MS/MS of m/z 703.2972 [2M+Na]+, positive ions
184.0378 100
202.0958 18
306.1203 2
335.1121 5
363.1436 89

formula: C18H20N4O3
smiles: Cc1nnc(C23CCC2CCN3C(=O)c2ccc(C3CC3)nc2O)o1
instrument: Bruker timsTOF Pro 2
collision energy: 60 eV
ccs: 255.2
